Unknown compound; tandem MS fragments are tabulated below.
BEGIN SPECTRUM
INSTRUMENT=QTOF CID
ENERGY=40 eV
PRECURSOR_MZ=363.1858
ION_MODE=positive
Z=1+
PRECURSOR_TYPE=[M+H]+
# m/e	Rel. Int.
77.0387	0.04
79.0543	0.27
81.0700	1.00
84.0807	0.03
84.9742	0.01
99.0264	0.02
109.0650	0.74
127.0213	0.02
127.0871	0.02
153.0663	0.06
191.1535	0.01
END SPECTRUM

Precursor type [M+H]+; M(neutral) = 363.1858 - 1.0073 = 362.1785 Da.
Within 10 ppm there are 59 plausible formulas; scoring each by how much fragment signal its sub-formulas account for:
C18H26N4O2S +2.4 ppm, 100%
C13H27ClN8S +4.8 ppm, 100%
C15H24F2N4O4 +5.4 ppm, 100%
C20H24F2N2O2 -5.7 ppm, 100%
C15H30N4O2S2 -6.9 ppm, 100%
Fragment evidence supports C18H26N4O2S and C13H27ClN8S equally; accepted formula C18H26N4O2S at +2.4 ppm with RDBE 8.
Diagnostic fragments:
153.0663 C7H9N2O2+, loss of C11H18N2S
109.0650 C7H9O+, loss of C11H18N4OS
81.0700 C6H9+, loss of C12H18N4O2S
79.0543 C6H7+, loss of C12H20N4O2S
77.0387 C6H5+, loss of C12H22N4O2S
Likely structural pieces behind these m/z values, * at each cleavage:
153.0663 *C(=O)NC1CCN(C(*)=O)CC1
109.0650 *C(=O)C12CCCC1C2
81.0700 *C12CCCC1C2
79.0543 *C12CCCC1C2
The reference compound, CC(C)c1nnsc1C(=O)NC1CCN(C(=O)C23CCCC2C3)CC1, has the formula C18H26N4O2S.
